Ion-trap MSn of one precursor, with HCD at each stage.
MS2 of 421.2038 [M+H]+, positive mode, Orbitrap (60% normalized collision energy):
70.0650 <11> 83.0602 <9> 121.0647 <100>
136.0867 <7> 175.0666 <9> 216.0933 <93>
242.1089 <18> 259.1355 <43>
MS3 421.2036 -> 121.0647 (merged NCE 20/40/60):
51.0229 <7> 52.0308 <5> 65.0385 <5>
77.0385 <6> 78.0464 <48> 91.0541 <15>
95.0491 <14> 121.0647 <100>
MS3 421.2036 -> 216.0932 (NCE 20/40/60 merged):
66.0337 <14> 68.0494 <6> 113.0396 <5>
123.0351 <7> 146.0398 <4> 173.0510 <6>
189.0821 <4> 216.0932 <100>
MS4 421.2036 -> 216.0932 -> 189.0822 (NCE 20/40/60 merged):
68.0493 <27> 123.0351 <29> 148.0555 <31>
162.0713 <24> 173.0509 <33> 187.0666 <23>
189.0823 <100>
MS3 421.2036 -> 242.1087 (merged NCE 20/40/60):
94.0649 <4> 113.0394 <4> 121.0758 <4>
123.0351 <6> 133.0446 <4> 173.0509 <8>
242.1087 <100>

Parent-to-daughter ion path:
C24H26FN4O2+ -(C16H17FN4O)-> C8H9O+
C24H26FN4O2+ -(C12H15NO2)-> C12H11FN3+ -(CHN)-> C11H10FN2+
C24H26FN4O2+ -(C10H13NO2)-> C14H13FN3+
Molecular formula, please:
C24H25FN4O2
What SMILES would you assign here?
COc1ccc(CCC(=O)N2CCN(c3ccc(-c4ccc(F)cc4)nn3)CC2)cc1
